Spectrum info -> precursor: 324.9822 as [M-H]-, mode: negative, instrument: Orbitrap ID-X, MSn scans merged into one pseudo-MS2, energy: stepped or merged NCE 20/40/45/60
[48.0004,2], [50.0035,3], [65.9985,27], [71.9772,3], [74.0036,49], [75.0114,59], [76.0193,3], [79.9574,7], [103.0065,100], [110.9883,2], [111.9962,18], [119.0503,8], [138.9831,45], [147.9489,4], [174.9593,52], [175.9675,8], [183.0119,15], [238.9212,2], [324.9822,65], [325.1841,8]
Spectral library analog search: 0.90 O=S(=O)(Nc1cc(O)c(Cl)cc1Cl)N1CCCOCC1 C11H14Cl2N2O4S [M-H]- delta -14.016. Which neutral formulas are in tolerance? C10H12Cl2N2O4S (0.0 ppm), C9H3F5N4O2S (-0.6 ppm), C10H4F5N2O3P (+4.6 ppm); 54 CHNOPSFCl formulas within 5 ppm. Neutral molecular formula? C10H12Cl2N2O4S. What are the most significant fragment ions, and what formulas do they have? 175.9675 C6H4Cl2NO-; 111.9962 C5H3ClN-; 79.9574 O3S-. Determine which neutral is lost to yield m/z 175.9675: C4H7NO3S. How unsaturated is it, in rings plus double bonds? 5. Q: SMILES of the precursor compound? O=S(=O)(Nc1cc(O)c(Cl)cc1Cl)N1CCOCC1.
